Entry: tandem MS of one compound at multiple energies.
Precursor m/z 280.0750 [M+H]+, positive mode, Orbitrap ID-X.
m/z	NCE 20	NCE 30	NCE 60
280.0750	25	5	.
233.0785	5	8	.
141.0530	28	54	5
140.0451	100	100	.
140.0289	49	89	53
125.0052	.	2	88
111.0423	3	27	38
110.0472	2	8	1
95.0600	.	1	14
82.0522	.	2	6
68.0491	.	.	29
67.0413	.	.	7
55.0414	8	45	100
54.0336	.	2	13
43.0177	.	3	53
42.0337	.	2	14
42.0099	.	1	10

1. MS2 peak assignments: 141.0530 C5H7N3O2+, 140.0451 C5H6N3O2+, 140.0289 C7H8OS+, 125.0052 C6H5OS+, 111.0423 C4H5N3O+, 95.0600 C5H7N2+
2. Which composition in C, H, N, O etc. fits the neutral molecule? C12H13N3O3S
3. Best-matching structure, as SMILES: [N+](=O)([O-])c1cnc(COc2ccc(SC)cc2)n1C
4. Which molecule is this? Fexinidazole
